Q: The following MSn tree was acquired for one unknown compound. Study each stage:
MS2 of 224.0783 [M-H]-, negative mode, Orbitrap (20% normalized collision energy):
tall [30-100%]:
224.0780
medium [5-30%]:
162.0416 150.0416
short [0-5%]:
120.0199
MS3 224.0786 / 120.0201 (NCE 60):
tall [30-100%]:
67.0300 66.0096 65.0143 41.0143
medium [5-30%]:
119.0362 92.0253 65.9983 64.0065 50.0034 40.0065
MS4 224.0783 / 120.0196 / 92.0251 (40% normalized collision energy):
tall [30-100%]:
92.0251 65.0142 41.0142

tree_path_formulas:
C8H10N5O3-, minus C3H8N2O2 gives C5H2N3O-, minus CO gives C4H2N3-
Formula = C8H11N5O3
Np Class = Alkaloids; Pseudoalkaloids
Smiles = Nc1nc(=O)c2ncn(COCCO)c2[nH]1
Name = acyclovir
Reported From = Epicoccum nigrum
